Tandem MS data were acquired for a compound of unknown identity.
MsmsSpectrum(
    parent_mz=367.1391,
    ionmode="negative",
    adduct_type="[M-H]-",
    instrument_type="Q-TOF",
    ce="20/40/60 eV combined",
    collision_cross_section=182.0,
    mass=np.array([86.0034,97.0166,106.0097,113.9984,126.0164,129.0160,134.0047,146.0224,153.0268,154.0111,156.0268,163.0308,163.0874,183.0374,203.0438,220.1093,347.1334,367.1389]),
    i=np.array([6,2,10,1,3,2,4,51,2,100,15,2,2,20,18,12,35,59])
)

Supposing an [M-H]- ion, M works out to 367.1391 + 1.0073 = 368.1464 Da.
Got 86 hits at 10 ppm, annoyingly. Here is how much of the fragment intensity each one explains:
C17H19F3N4O2 +1.0 ppm, 100%
C12H17FN10O3 -1.5 ppm, 100%
C14H20F4N4O3 -2.1 ppm, 96%
C15H24F3N2O3P -3.5 ppm, 96%
C20H18F2N4O +4.1 ppm, 99%
Fragment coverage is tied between C17H19F3N4O2 and C12H17FN10O3; the assignment is C17H19F3N4O2 (+1.0 ppm, RDBE 9).
Interpreting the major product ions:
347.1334 C17H17F2N4O2-, loss of hydrogen fluoride (FH)
220.1093 C11H14N3O2-, loss of C6H4F3N
203.0438 C8H6F3N2O-, loss of C9H12N2O
183.0374 C8H5F2N2O-, loss of C9H13FN2O
156.0268 C7H4F2NO-, loss of C10H14FN3O
154.0111 C7H2F2NO-, loss of C10H16FN3O
146.0224 C6H3F3N-, loss of C11H15N3O2
134.0047 C7HFNO-, loss of C10H17F2N3O
106.0097 C6HFN-, loss of C11H17F2N3O2
Substructures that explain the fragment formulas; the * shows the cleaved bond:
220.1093 *C(=O)CNC(=O)CCc1c(C)nn(C)c1C
203.0438 *NCC(=O)Nc1ccc(F)c(F)c1F
146.0224 *Nc1ccc(F)c(F)c1F
Result: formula C17H19F3N4O2, SMILES Cc1nn(C)c(C)c1CCC(=O)NCC(=O)Nc1ccc(F)c(F)c1F
